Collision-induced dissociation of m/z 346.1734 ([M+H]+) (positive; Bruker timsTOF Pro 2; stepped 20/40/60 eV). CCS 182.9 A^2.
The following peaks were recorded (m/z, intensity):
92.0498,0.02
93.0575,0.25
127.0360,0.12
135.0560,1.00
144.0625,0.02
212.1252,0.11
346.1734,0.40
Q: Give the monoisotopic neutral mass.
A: 345.1653
Q: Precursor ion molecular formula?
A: C19H22F2N3O+
Q: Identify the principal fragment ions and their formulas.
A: 135.0560 C7H7N2O+; 127.0360 C7H5F2+; 93.0575 C6H7N+
Q: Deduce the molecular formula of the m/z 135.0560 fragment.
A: C7H7N2O+
Q: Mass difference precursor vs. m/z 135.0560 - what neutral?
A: C12H15F2N
Q: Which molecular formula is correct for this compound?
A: C19H21F2N3O
Q: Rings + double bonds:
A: 10
Q: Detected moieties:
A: urea, benzene ring, pyridine, aryl fluoride
Q: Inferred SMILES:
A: O=C(NCc1cccnc1)N(Cc1cc(F)ccc1F)C1CCCC1
